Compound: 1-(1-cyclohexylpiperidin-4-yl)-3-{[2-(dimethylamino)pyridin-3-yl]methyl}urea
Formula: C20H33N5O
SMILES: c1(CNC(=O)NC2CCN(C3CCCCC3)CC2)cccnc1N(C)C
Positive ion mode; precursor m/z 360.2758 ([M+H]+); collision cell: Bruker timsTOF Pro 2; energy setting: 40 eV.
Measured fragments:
# mz	intensity	annotation
83.086	7	C6H11+
84.082	11	C5H10N+
92.050	3	C6H6N+
123.093	4	C7H11N2+
127.087	34	C6H11N2O+
135.092	41	C8H11N2+
166.160	2	C11H20N+
178.098	16	C9H12N3O+
209.166	100	C12H21N2O+
